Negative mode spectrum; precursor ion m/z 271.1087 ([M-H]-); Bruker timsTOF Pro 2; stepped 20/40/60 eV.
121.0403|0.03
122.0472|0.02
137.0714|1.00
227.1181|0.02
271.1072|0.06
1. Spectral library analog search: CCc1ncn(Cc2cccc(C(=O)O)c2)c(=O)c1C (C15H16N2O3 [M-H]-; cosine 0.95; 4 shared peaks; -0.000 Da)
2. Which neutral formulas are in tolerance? C15H16N2O3 (-0.4 ppm), C12H20ClF3O (+1.8 ppm), C7H20N4O5S (+2.0 ppm), C11H20F3O2P (+2.5 ppm), C13H15F3N2O (+8.6 ppm); 27 CHNOPSFCl formulas within 10 ppm
3. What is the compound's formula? C15H16N2O3
4. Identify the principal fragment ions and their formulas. 137.0714 C7H9N2O-
5. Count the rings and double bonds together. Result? 9
6. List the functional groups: carboxylic acid; benzene ring; pyrimidine
7. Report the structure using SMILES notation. c1nc(C(C)C)cc(=O)n1Cc1cccc(C(=O)O)c1
